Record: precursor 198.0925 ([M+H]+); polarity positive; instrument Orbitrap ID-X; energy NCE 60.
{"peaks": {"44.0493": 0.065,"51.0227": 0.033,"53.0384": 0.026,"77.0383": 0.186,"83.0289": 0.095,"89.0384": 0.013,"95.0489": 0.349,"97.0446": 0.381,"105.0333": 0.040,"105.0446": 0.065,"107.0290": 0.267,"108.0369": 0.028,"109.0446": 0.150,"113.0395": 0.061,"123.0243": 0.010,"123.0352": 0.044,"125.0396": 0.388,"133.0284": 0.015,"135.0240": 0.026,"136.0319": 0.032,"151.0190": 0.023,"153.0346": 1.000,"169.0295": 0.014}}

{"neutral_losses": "C2H7N (dimethylamine or ethylamine) to 153.0346", "formula": "C10H12FNO2", "smiles": "CN(C)Cc1cc(C(=O)O)ccc1F"}
